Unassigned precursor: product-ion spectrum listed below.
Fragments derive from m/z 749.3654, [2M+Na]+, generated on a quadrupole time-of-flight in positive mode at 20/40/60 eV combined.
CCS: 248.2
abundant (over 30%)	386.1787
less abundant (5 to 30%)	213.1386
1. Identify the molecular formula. C18H23F2N5O
2. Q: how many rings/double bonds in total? 9
3. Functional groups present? tertiary amine, urea, benzene ring, piperidine, imidazole
4. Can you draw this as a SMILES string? O=C(NCc1nccn1C(F)F)NC1CCCN(Cc2ccccc2)C1
5. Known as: 1-(1-benzylpiperidin-3-yl)-3-{[1-(difluoromethyl)-1H-imidazol-2-yl]methyl}urea
